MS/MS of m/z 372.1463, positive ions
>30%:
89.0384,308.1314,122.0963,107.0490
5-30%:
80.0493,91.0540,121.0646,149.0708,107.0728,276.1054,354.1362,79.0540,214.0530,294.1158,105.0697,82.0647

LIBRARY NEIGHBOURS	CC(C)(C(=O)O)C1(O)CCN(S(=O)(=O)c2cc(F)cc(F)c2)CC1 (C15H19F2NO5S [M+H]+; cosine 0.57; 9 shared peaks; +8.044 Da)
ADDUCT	[M+H]+
FORMULA	C17H25NO6S
FRAGMENTS	308.1314 C16H22NO3S+, 122.0963 C8H12N+, 107.0490 C7H7O+, 89.0384 C7H5+, 80.0493 C5H6N+
DIAGNOSTIC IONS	91.0540 = benzyl/tropylium
SMILES	COCc1cccc(S(=O)(=O)N2CCC(O)(C(C)(C)C(=O)O)CC2)c1
INSTRUMENT	Orbitrap ID-X, MSn scans merged into one pseudo-MS2
COLLISION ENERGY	merged NCE 15/20/40/60
